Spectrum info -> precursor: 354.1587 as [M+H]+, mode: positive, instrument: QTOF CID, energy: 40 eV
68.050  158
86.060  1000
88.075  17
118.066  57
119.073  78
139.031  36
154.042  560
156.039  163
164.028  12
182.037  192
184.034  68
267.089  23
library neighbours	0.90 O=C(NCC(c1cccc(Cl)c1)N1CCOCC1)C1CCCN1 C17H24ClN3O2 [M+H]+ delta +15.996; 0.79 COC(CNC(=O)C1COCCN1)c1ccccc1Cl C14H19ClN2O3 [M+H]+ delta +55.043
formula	C17H24ClN3O3
groups	amide; alcohol; secondary amine; tertiary amine; benzene ring; morpholine; pyrrolidine
smiles	O=C(NCC(c1cccc(Cl)c1)N1CCOCC1)C1CC(O)CN1
name	N-[2-(3-chlorophenyl)-2-(morpholin-4-yl)ethyl]-4-hydroxypyrrolidine-2-carboxamide
